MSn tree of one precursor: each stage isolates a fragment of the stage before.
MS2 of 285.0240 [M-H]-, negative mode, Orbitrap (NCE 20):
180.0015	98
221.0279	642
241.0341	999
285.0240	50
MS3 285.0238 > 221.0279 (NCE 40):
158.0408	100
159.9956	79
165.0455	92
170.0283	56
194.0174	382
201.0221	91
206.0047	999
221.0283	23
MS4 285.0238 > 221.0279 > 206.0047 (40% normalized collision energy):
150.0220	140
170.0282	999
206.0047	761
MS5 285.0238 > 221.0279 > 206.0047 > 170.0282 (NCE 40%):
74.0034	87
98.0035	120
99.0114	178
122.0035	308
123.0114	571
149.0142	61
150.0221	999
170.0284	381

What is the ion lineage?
C12H8ClF2N2O2- -(CHFO2)-> C11H7ClFN2- -(CH3)-> C10H4ClFN2- -(ClH)-> C10H3FN2-
Empirical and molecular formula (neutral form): C12H9ClF2N2O2. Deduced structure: Cc1nn(-c2cccc(Cl)c2)c(C(F)F)c1C(=O)O.
